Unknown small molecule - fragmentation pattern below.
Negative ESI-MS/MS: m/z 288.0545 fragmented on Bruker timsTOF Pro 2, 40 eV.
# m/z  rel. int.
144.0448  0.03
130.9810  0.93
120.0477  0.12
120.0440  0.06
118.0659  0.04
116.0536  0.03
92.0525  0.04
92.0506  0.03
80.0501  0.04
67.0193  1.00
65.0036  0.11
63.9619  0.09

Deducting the [M-H]- adduct from the precursor gives 288.0545 + 1.0073 = 289.0618 Da.
Formula: C11H15NO6S, -0.8 ppm, RDBE 5 (one of 43 candidates at 10 ppm).
Peak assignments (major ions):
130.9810 C4H3O3S-, loss of C7H11NO3
120.0440 C7H6NO-, loss of C4H8O5S
67.0193 C4H3O-, loss of C7H11NO5S
65.0036 C4HO-, loss of C7H13NO5S
63.9619 O2S-, loss of C11H14NO4
The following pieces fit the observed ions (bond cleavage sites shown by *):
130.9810 *S(=O)(=O)c1ccco1
67.0193 *c1ccco1
65.0036 *c1ccco1
Taken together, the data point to COCC1(C(=O)O)CCCN1S(=O)(=O)c1ccco1 (C11H15NO6S).
